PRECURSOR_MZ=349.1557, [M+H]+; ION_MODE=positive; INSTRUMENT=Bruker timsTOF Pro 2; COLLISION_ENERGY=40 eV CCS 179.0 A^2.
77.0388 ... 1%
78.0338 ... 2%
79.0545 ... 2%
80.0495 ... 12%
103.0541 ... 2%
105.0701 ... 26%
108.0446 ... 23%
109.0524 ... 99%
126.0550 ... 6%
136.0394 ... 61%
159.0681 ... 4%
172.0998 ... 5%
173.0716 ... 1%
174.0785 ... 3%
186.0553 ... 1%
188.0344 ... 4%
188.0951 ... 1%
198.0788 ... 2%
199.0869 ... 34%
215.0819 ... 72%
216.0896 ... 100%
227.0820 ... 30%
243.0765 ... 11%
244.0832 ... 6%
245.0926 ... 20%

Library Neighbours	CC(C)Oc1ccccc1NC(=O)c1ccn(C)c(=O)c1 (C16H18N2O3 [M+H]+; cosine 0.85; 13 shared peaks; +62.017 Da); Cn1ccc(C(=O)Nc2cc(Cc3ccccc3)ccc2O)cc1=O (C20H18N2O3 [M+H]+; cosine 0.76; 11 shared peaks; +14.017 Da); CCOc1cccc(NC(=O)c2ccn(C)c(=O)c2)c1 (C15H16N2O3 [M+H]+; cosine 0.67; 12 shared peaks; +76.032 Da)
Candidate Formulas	C19H25O4P (-1.8 ppm), C21H20N2O3 (+3.0 ppm), C17H24F3O2P (+5.2 ppm), C19H19F3N2O (+10.0 ppm); 69 CHNOPSFCl formulas within 10 ppm
Formula	C21H20N2O3
Fragments	216.0896 C12H12N2O2+; 215.0819 C12H11N2O2+; 109.0524 C6H7NO+
Rdbe	13
Smiles	CC(Oc1ccccc1NC(=O)c1ccn(C)c(=O)c1)c1ccccc1
